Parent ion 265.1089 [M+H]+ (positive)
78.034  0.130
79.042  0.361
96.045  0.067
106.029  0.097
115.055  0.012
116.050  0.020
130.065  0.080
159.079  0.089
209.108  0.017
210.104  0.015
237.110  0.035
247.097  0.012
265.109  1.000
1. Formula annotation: C15H12N4O
2. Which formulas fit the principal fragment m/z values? 106.029 C6H4NO+; 79.042 C5H5N+; 78.034 C5H4N+
3. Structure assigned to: N-[4-(1H-pyrazol-3-yl)phenyl]pyridine-4-carboxamide
4. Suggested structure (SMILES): O=C(Nc1ccc(-c2cc[nH]n2)cc1)c1ccncc1
5. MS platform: Bruker timsTOF Pro 2
6. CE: stepped 20/40/60 eV
7. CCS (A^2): 169.2
